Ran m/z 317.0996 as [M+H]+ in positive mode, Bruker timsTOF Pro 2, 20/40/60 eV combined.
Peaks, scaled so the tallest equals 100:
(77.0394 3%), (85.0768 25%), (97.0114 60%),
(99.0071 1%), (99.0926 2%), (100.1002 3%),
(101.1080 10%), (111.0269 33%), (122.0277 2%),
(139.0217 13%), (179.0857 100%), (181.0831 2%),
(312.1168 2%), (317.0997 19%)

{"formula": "C13H20N2O3S2", "name": "1-[(3S)-4-methanesulfonyl-3-methylpiperazin-1-yl]-3-(thiophen-3-yl)propan-1-one", "smiles": "CC1CN(C(=O)CCc2ccsc2)CCN1S(C)(=O)=O"}
